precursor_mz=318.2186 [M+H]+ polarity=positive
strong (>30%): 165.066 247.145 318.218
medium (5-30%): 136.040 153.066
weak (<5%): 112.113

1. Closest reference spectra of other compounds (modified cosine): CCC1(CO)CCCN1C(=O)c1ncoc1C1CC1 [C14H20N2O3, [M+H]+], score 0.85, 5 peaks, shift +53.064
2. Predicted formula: C18H27N3O2
3. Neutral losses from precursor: C4H9N (pyrrolidine) to 247.145
4. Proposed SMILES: CCC1(N2CCCC2)CCN(C(=O)c2cncc(C)c2O)CC1
5. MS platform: Bruker timsTOF Pro 2
6. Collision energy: 20 eV
7. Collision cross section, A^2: 172.8
